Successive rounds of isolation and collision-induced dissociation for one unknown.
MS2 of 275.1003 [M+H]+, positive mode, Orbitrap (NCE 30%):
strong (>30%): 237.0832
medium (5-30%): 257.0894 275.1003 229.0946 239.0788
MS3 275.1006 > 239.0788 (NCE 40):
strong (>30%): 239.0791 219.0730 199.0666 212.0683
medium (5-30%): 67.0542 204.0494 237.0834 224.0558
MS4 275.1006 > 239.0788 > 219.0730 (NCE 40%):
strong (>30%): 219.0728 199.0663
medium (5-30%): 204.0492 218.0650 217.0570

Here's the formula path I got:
C12H14F3N2O2+ -(H4O2)-> C12H10F3N2+ -(FH)-> C12H9F2N2+
Provide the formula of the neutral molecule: C12H13F3N2O2. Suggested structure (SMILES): CC1CN(c2ncccc2C(F)(F)F)CC1C(=O)O.
